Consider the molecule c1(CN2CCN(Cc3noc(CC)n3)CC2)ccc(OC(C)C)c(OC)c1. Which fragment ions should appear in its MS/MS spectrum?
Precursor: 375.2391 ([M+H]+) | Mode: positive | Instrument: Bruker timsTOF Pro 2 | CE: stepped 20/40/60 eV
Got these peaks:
tall (>30%)	137.0602 [C8H9O2+]
medium (5-30%)	179.1073 [C11H15O2+] / 122.0367 [C5H4N3O+] / 94.0414 [C4H4N3+]
Ion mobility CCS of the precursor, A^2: 202.7
